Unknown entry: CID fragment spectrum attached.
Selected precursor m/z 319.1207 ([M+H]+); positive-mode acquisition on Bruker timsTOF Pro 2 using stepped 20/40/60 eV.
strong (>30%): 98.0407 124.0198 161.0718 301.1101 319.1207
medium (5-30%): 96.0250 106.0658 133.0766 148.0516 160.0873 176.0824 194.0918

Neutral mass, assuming [M+H]+: 319.1207 - 1.0073 = 318.1134 Da.
Taking C15H15FN4O3 from the 60 candidates at 10 ppm (+1.9 ppm error, RDBE 10).
Given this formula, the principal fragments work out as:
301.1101 C15H14FN4O2+, loss of water (H2O)
194.0918 C9H12N3O2+, loss of C6H4FNO
176.0824 C9H10N3O+, loss of C6H6FNO2
160.0873 C9H10N3+, loss of C6H6FNO3
133.0766 C8H9N2+, loss of C7H7FN2O3
124.0198 C6H3FNO+, loss of C9H13N3O2
98.0407 C5H5FN+, loss of C10H11N3O3
96.0250 C5H3FN+, loss of C10H13N3O3
Substructures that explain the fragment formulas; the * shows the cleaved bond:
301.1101 *C(=O)c1cn[nH]c1C1CCCCN1C(=O)c1ccncc1F
194.0918 *N1CCCCC1c1[nH]ncc1C(=O)O
124.0198 *C(=O)c1ccncc1F
98.0407 *c1ccncc1F
Match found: C15H15FN4O3 / O=C(O)c1cn[nH]c1C1CCCCN1C(=O)c1ccncc1F
